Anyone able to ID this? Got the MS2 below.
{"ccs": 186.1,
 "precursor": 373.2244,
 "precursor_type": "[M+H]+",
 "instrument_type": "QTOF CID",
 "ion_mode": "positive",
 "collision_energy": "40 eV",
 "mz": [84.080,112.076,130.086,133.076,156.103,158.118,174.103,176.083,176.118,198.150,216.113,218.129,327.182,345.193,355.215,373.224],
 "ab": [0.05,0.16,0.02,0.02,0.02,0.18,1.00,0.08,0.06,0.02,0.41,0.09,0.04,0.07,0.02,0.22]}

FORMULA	C20H28N4O3
RDBE	9
SMILES	CCOC(=O)C1CCN(C(=O)CCc2c(C)nc3cc(C)nn3c2C)CC1
